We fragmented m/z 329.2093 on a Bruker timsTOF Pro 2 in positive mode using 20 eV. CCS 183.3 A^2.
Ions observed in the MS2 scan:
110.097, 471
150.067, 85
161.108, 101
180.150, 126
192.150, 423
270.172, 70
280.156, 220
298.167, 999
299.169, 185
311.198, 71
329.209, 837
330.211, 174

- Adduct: [M+H]+
- Major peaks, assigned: 298.167 C16H20N5O+, 280.156 C16H18N5+, 192.150 C11H18N3+, 180.150 C10H18N3+, 110.097 C7H12N+
- The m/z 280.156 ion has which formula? C16H18N5+
- Molecular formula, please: C17H24N6O
- Calc. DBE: 9
- Assigned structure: Cc1ccnc(C(=O)NCC2CCCN(C)C2c2ccnn2C)n1
- Proper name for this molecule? 4-methyl-N-{[(2R,3S)-1-methyl-2-(1-methyl-1H-pyrazol-5-yl)piperidin-3-yl]methyl}pyrimidine-2-carboxamide
